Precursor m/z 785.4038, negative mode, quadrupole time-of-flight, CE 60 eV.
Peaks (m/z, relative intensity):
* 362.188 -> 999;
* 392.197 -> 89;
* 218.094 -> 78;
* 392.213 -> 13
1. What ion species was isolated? [2M-H]-
2. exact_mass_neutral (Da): 393.2052
3. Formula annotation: C23H27N3O3
4. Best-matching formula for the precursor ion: C46H53N6O6-
5. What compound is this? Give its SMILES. O=C(CCCc1ccc2[nH]c(=O)[nH]c2c1)N1CCCC(CO)(c2ccccc2)C1
